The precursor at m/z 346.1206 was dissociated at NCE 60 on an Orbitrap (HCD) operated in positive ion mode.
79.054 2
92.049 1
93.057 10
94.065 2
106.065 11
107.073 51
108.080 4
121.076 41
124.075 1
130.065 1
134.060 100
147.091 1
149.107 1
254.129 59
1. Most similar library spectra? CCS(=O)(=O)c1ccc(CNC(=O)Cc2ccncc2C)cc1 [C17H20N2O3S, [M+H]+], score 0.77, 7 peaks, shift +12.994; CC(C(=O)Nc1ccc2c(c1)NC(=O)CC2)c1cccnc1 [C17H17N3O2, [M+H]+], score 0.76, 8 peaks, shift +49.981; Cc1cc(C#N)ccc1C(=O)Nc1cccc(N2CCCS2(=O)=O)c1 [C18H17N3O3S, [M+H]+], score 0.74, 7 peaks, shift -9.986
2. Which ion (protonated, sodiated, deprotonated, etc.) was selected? [M+H]+
3. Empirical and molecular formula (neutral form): C17H19N3O3S
4. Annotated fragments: 254.129 C15H16N3O+, 134.060 C8H8NO+, 121.076 C7H9N2+, 108.080 C7H10N+, 107.073 C7H9N+, 106.065 C7H8N+, 93.057 C6H7N+
5. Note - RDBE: 10
6. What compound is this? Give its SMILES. Cc1ccc(CC(=O)Nc2cccc(N3CCCS3(=O)=O)c2)cn1
